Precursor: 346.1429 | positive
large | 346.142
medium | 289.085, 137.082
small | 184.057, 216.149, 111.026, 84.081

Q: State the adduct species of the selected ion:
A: [M+H]+
Q: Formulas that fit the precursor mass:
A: C12H25F2N3O2S2 (0.0 ppm), C22H19NO3 (-2.5 ppm), C14H26ClF2NO2S (+4.5 ppm); 32 CHNOPSFCl formulas within 5 ppm
Q: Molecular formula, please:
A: C22H19NO3
Q: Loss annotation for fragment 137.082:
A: C14H9O2
Q: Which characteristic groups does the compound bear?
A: amide; ketone; benzene ring
Q: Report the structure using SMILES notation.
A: CCOc1ccccc1NC(=O)c1ccccc1C(=O)c1ccccc1
Q: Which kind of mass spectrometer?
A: Orbitrap ID-X
Q: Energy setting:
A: 20% (normalized)
